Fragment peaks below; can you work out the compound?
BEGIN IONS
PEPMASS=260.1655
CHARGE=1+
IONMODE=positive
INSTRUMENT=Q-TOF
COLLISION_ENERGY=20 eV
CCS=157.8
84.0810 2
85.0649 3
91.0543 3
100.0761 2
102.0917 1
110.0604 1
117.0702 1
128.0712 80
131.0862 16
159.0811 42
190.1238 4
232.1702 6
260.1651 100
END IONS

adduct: [M+H]+
formula: C16H21NO2
smiles: O=C(N1CCC(CO)C1)C1(Cc2ccccc2)CC1
